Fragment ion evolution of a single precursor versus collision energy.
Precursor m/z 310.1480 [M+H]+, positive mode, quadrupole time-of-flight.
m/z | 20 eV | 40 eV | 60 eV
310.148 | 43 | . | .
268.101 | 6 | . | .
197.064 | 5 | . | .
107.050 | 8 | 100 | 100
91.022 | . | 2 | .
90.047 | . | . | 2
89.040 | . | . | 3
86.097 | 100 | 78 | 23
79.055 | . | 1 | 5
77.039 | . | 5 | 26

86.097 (C5H12N+) is most intense at low collision energy but is overtaken by 107.050 (C7H7O+) at high collision energy.
1. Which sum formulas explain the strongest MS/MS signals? 107.050 C7H7O+, 86.097 C5H12N+, 77.039 C6H5+
2. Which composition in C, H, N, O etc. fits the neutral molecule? C16H23NO3S
3. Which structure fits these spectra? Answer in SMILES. CCN(C(=O)Cc1ccc(S(=O)(=O)C(C)C)cc1)C1CC1
